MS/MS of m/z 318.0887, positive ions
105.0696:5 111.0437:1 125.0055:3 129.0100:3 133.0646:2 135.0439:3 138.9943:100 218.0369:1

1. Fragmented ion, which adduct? [M+H]+
2. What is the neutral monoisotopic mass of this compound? 317.0819
3. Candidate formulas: C9H20ClN3O5S (+0.6 ppm), C17H16ClNO3 (-1.4 ppm), C11H16F4NO3P (+3.3 ppm), C11H19F3NO2PS (-3.8 ppm), C10H22Cl2N3O2P (-3.9 ppm); 31 CHNOPSFCl formulas within 5 ppm
4. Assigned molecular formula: C17H16ClNO3
5. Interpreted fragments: 138.9943 C7H4ClO+, 105.0696 C8H9+
6. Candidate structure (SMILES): c1(CCC)cc2c(cc1NC(=O)c1ccccc1Cl)OCO2
7. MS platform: Orbitrap ID-X
8. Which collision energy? 60% (normalized)
